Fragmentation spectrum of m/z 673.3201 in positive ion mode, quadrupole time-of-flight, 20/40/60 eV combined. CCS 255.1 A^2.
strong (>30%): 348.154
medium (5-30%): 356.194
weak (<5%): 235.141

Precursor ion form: [2M+Na]+. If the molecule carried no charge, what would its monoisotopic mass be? 325.1651. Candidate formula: C16H19N7O. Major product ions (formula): 348.154 C16H19N7NaO+.
